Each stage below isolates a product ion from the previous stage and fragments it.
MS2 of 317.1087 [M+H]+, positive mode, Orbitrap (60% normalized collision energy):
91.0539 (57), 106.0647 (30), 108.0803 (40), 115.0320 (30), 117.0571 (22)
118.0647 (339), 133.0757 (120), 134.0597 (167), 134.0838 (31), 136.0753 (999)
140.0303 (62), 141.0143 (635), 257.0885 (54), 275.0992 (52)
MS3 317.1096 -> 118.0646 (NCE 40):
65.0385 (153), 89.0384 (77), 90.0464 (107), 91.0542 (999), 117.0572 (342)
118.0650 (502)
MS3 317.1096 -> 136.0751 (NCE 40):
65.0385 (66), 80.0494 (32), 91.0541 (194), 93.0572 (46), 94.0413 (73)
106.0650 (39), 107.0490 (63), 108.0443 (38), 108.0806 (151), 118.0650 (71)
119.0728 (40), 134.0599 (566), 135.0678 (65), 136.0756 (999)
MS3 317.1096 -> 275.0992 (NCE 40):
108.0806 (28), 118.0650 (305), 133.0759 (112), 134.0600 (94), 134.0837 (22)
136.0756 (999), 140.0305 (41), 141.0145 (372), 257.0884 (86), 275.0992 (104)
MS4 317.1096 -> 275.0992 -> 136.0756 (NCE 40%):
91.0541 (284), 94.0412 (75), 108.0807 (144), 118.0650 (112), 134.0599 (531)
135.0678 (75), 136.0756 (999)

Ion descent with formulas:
C17H15F2N2O2+ -(C9H7F2NO2)-> C8H8N+
C17H15F2N2O2+ -(C2H2O)-> C15H13F2N2O+
1. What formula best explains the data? C17H14F2N2O2
2. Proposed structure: CC(=O)N1CCc2ccc(NC(=O)c3c(F)cccc3F)cc21
